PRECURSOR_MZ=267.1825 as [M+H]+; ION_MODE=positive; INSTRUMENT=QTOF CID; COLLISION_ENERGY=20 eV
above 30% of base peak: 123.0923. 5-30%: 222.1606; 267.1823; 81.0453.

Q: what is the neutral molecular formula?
C13H22N4O2
For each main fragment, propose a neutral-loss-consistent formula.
222.1606 C12H20N3O+, 123.0923 C7H11N2+, 81.0453 C4H5N2+
Substructures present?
amide, tertiary amine, morpholine, pyrazole
What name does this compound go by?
(2R,3S)-2-methyl-4-{[1-(propan-2-yl)-1H-pyrazol-3-yl]methyl}morpholine-3-carboxamide
Give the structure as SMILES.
CC1OCCN(Cc2ccn(C(C)C)n2)C1C(N)=O
